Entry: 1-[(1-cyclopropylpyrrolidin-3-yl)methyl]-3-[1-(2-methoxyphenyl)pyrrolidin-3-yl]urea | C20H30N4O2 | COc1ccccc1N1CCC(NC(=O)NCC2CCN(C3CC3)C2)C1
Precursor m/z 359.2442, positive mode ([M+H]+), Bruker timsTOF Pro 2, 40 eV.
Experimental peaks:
122.0970	7
124.1127	3
125.0719	9
136.0755	3
160.0754	2
161.0842	6
167.1186	100
174.0922	5
176.1073	36
191.0815	10
193.1341	7
219.1131	66
CCS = 185.5
